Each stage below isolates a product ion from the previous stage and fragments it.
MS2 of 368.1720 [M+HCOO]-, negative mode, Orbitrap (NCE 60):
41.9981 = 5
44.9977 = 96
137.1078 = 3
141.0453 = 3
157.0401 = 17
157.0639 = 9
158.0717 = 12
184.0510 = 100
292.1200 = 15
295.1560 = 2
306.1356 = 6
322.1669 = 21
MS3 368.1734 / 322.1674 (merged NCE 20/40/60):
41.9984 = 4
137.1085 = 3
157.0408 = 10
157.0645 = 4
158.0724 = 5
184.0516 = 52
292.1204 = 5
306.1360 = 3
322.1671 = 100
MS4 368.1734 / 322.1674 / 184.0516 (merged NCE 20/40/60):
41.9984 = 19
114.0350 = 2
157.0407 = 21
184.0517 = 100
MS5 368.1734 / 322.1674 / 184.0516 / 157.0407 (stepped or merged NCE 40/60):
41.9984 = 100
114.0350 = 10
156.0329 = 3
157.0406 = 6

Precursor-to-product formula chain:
C19H22N5O3-, minus CH2O2 gives C18H20N5O-, minus C8H14N2 gives C10H6N3O-, minus CHN gives C9H5N2O-
{"formula": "C18H21N5O", "smiles": "Cn1cc(C(=O)Nc2cccc(-c3cn[nH]c3)c2)c(C(C)(C)C)n1"}
